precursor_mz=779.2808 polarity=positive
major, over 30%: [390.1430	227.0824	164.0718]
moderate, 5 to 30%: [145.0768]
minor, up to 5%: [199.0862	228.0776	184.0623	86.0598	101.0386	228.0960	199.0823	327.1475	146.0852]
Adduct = [2M+H]+
Neutral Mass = 389.1376
Formula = C22H19N3O4
Groups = amide; lactam; benzene ring; pyridine
Smiles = N(C(=O)C1CC(=O)N(c2ccc3c(c2)OCCO3)C1)c1cccc2ncccc12
Instrument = Bruker timsTOF Pro 2
Collision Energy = 60 eV
Ccs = 274.5
